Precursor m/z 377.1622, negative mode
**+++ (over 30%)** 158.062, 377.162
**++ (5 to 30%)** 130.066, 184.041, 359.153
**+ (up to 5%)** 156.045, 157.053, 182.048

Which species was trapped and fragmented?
[M-H]-
Neutral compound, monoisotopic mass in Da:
378.1692
Identify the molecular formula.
C21H22N4O3
Compound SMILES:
O=C(Cc1cc2ccccc2[nH]c1=O)NCc1ccnc(N2CCOCC2)c1
MS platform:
Bruker timsTOF Pro 2
Energy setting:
20/40/60 eV combined
Collision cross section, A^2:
188.8
